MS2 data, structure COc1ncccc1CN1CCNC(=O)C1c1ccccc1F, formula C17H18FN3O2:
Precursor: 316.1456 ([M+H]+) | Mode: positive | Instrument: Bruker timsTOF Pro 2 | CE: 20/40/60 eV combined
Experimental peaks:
# m/z	Intensity	ion
316.146	14	C17H19FN3O2+
288.151	9	C16H19FN3O+
193.078	3	C10H10FN2O+
124.077	3
122.061	100
110.061	3
94.066	13
92.050	72
CCS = 167.2
